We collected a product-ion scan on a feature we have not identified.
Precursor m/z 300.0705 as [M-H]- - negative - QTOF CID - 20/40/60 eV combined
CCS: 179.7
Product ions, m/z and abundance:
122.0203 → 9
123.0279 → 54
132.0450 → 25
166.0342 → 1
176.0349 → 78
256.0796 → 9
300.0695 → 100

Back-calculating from [M-H]-, 300.0705 + 1.0073 yields a neutral mass of 301.0778 Da.
Within 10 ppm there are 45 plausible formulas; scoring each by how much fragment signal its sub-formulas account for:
C16H15NO3S +1.7 ppm, 100%
C13H16FNO4S -2.1 ppm, 100%
C10H16N5O2PS +5.1 ppm, 100%
C9H12FN7O2S +6.8 ppm, 100%
C7H14F2N5O4P +8.7 ppm, 100%
Tied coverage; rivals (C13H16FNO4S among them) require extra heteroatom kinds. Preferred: C16H15NO3S, +1.7 ppm, RDBE 10.
Taking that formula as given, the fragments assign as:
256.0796 C15H14NOS-, loss of carbon dioxide (CO2)
176.0349 C9H6NO3-, loss of C7H8S
132.0450 C8H6NO-, loss of C8H8O2S
123.0279 C7H7S-, loss of C9H7NO3
122.0203 C7H6S-, loss of C9H8NO3
Here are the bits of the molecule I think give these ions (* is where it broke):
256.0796 *c1ccc(C)c(NC(=O)c2sccc2C2CC2)c1
176.0349 *C(=O)Nc1cc(C(=O)O)ccc1C
123.0279 *c1sccc1C1CC1
122.0203 *c1sccc1C1CC1
Structure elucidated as Cc1ccc(C(=O)O)cc1NC(=O)c1sccc1C1CC1; its formula is C16H15NO3S.
